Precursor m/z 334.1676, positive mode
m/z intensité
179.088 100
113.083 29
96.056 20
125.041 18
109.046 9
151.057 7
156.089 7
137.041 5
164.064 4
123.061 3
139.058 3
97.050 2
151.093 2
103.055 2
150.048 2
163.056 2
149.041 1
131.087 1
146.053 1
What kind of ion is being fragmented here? [M+H]+. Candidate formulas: C16H20FN5O2 (+0.7 ppm), C11H23N7O3S (+6.0 ppm), C11H26F2N3O4P (-7.7 ppm); 34 CHNOPSFCl formulas within 10 ppm. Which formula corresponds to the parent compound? C16H20FN5O2. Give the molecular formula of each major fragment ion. 179.088 C11H12FO+; 151.057 C9H8FO+; 125.041 C7H6FO+; 113.083 C4H9N4+; 109.046 C7H6F+. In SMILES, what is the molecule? Cn1cnc(CNC(=O)NC2CC(C)(C)Oc3cc(F)ccc32)n1. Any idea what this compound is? 1-(7-fluoro-2,2-dimethyl-3,4-dihydro-2H-1-benzopyran-4-yl)-3-[(1-methyl-1H-1,2,4-triazol-3-yl)methyl]urea. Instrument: Bruker timsTOF Pro 2. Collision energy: 20/40/60 eV combined. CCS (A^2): 180.5.
